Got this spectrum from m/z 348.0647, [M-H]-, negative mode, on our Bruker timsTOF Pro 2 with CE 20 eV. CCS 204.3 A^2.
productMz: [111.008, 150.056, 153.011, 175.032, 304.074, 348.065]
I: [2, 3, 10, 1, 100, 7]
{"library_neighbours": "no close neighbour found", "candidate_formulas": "C17H16ClNO5 (+0.8 ppm), C13H9F2N7O3 (-4.3 ppm), C10H10F3N7O4 (-7.6 ppm), C12H14ClF2N5O3 (-9.6 ppm); 103 CHNOPSFCl formulas within 10 ppm", "formula": "C17H16ClNO5", "fragments": "304.074 C16H15ClNO3-; 153.011 C8H6ClO-; 150.056 C8H8NO2-", "neutral_losses": "CO2 (carbon dioxide) to 304.074", "smiles": "CC1COC(c2cccc(Cl)c2)CN1C(=O)c1cc(C(=O)O)co1"}
